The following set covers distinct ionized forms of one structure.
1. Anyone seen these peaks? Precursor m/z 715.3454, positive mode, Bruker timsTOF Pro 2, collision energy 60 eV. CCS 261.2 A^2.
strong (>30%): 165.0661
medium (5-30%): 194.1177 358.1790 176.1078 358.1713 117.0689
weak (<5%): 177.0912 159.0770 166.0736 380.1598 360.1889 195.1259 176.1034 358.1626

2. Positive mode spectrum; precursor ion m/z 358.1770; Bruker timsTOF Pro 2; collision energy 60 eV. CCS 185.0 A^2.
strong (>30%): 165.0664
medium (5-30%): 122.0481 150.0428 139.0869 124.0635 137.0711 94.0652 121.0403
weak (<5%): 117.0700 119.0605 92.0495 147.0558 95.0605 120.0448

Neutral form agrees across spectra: 357.1691 from 715.3454 as [2M+H]+; 357.1697 from 358.1770 as [M+H]+.
Formula: C19H23N3O4
Fragments: from the [M+H]+ precursor, 165.0664 C8H9N2O2+; 150.0428 C7H6N2O2+; 139.0869 C7H11N2O+; 124.0635 C6H8N2O+; 122.0481 C6H6N2O+
Smiles: Cc1cc(=O)n(C)cc1NC(=O)NC(CCC(=O)O)Cc1ccccc1
